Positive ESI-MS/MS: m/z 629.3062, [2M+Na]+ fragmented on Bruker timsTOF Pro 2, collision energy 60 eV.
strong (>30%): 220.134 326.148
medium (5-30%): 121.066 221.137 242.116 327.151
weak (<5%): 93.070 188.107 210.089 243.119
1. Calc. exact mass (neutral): 303.1583
2. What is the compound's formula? C16H21N3O3
3. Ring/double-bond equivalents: 8
4. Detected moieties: alcohol; methoxy; tertiary amine; benzene ring; pyrrolidine
5. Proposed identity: (4-{[(2R,4R)-4-methoxy-2-(5-methyl-1,3,4-oxadiazol-2-yl)pyrrolidin-1-yl]methyl}phenyl)methanol
6. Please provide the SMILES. COC1CC(c2nnc(C)o2)N(Cc2ccc(CO)cc2)C1
